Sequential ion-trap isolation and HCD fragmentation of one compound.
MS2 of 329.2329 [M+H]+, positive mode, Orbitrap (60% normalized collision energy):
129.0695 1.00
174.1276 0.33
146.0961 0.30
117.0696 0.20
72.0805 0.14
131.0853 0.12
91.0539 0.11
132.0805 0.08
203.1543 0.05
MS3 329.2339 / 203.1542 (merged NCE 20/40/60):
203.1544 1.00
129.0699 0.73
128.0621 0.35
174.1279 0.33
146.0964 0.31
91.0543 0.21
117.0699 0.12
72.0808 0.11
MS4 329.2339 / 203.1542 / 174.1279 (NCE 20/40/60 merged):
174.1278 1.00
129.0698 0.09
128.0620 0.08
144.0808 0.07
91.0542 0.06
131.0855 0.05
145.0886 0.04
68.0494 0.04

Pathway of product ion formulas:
C19H29N4O+, minus C6H10N2O gives C13H19N2+, minus CH3N gives C12H16N+
1. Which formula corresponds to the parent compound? C19H28N4O
2. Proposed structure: CC(c1nc(C(C)(C)C)no1)N1CC(CN)C(c2ccccc2)C1
